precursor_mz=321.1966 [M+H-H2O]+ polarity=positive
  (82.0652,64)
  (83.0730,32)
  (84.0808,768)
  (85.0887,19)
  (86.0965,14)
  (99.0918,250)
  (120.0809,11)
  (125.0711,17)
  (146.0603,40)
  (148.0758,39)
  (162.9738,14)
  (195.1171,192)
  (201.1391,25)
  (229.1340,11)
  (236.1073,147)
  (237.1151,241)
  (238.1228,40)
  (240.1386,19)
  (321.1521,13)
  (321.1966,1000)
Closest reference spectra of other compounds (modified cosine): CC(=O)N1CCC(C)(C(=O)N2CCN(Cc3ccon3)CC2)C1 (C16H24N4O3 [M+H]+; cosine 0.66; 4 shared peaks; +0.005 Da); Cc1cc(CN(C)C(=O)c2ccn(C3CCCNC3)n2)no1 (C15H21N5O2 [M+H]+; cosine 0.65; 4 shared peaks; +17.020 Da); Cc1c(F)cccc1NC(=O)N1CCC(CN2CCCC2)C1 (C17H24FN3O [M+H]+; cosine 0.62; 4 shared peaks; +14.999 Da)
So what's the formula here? C21H26N2O2
To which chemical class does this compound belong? Diphenylmethanes
Enter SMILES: Cc1cccc(C(O)(C(=O)NN2CCCCC2)c2cccc(C)c2)c1
MS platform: Orbitrap ID-X
Collision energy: 20% (normalized)
